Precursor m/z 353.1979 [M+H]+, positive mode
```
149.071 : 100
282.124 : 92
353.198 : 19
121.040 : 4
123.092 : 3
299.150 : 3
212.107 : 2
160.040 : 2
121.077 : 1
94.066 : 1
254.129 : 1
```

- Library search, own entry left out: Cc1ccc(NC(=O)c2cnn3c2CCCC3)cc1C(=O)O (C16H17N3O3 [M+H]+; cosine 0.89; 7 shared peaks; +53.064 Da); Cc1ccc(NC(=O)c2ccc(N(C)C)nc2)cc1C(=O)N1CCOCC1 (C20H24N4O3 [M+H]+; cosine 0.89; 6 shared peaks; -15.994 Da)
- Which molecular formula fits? C20H24N4O2
- Predicted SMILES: Cc1ccc(C(=O)NCC2CC2)cc1NC(=O)c1cnn2c1CCCC2
- Instrument: Bruker timsTOF Pro 2
- Collision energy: stepped 20/40/60 eV
- CCS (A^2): 196.3
